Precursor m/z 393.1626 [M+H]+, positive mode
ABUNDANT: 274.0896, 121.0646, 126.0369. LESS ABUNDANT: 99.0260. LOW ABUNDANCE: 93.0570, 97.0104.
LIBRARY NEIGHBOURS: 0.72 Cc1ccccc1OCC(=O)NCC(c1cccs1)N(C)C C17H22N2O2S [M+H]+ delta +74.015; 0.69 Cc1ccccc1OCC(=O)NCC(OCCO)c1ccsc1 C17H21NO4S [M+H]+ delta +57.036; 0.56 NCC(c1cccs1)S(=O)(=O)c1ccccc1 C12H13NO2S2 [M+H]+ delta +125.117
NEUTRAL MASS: 392.1558
CANDIDATE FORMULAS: C23H24N2O2S (-1.3 ppm), C18H24F4N2OS (+2.0 ppm), C13H29ClN2O9 (-2.1 ppm); 62 CHNOPSFCl formulas within 5 ppm
FORMULA: C23H24N2O2S
SMILES: COc1ccc(CC(=O)NCC(c2cccs2)N2CCc3ccccc32)cc1
INSTRUMENT: Orbitrap ID-X
COLLISION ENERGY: NCE 15/20/60 merged
